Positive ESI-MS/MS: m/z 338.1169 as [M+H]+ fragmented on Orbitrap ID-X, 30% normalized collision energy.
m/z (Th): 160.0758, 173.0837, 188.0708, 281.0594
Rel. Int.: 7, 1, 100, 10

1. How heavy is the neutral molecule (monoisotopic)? 337.1096
2. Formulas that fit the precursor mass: C15H19N3O4S (0.0 ppm), C9H18F3N3O7 (-0.2 ppm), C15H17ClFN5O (-2.8 ppm), C8H16F5N7S (-3.5 ppm), C13H24NO5PS (-4.9 ppm); 37 CHNOPSFCl formulas within 5 ppm
3. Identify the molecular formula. C15H19N3O4S
4. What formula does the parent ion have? C15H20N3O4S+
5. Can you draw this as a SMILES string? NS(=O)(=O)C1CCN(C(=O)c2ccc(C(=O)NC3CC3)cc2)C1
